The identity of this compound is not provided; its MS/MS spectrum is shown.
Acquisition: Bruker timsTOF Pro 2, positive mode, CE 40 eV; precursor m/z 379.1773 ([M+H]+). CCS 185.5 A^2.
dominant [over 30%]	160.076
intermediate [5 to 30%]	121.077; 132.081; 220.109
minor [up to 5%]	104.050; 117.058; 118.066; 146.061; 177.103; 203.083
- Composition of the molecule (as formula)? C21H22N4O3
- Identify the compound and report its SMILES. c1(N2CC(NC(=O)C3CC(=O)N(C)C3c3cccnc3)CC2=O)ccccc1
